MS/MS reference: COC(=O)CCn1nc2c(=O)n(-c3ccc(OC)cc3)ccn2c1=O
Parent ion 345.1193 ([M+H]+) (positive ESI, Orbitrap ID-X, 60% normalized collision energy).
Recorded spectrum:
259.0827;100%|55.0177;8%|244.0592;7%|217.0848;7%|188.0819;7%|189.0658;5%|173.0585;3%|146.0600;2%|114.0296;2%
